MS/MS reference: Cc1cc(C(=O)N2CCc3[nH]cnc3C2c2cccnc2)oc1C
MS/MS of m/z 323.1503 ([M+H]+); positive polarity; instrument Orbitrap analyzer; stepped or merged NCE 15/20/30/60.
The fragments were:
abundant (above 30% of base peak): 184.0870	323.1504. less abundant (5-30%): 123.0440	130.0651	140.0706	155.0604	156.0682	157.0761	169.0636	183.0793. low abundance (below 5%): 172.0870	182.0716.
